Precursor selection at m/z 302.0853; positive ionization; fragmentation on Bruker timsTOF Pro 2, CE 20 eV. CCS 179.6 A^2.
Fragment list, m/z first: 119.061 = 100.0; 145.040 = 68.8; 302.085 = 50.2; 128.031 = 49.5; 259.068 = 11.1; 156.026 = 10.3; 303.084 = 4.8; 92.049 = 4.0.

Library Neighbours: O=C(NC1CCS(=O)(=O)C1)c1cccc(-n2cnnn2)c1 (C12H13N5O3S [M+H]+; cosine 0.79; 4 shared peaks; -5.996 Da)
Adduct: [M+H]+
Neutral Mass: 301.0775
Candidate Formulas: C13H16FNO4S (-1.3 ppm), C14H9F2N5O (+1.7 ppm), C16H12FNO4 (+9.9 ppm); 45 CHNOPSFCl formulas within 10 ppm
Formula: C14H9F2N5O
Fragments: 156.026 C7H4F2NO+; 128.031 C6H4F2N+; 92.049 C6H6N+
Smiles: O=C(Nc1ccc(F)cc1F)c1ccc(-n2cnnn2)cc1
